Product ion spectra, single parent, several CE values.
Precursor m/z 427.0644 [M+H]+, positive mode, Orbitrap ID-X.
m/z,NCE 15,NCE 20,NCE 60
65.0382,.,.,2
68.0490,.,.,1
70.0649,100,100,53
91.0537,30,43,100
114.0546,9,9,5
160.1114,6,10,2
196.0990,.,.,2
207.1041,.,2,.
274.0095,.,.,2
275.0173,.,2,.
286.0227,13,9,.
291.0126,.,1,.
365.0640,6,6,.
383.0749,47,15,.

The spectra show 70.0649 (C4H8N+) as the strongest signal at low energy, with 91.0537 (C7H7+) taking its place at high energy.
- Note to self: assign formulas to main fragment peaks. 383.0749 C20H20BrN2O+, 91.0537 C7H7+, 70.0649 C4H8N+
- Based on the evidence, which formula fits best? C21H19BrN2O3
- Inferred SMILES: O=C(c1c[nH]c2ccc(Br)cc12)C1CCCN1C(=O)OCc1ccccc1
